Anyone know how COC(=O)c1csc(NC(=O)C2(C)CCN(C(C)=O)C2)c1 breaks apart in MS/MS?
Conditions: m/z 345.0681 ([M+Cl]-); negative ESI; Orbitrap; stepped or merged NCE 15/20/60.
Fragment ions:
155.0039;14
267.0803;21 "C12H15N2O3S-"
309.0908;100 "C14H17N2O4S-"
